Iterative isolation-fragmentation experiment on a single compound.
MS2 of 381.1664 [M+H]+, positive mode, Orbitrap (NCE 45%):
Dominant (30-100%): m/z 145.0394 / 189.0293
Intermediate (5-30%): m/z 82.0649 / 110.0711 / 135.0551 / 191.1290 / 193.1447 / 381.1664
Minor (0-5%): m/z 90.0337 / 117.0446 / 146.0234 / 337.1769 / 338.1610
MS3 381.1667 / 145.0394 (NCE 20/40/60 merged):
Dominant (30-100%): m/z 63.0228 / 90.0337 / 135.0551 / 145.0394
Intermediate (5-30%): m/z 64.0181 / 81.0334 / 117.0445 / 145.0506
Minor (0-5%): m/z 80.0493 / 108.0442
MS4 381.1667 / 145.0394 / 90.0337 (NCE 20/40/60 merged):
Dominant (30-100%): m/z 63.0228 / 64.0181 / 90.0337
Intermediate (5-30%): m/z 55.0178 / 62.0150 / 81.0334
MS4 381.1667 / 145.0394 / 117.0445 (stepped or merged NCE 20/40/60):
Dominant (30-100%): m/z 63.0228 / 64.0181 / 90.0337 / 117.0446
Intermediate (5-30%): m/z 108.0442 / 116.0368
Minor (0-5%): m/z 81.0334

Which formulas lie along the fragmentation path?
C19H21N6O3+, minus C11H16N4O2 gives C8H5N2O+, minus C2HNO gives C6H4N+
C19H21N6O3+, minus C11H16N4O2 gives C8H5N2O+, minus CO gives C7H5N2+
1. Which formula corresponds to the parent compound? C19H20N6O3
2. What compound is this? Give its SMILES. O=C(c1cccc(-c2noc(=O)[nH]2)c1)N1CCC(c2nnc3n2CCC3)CC1
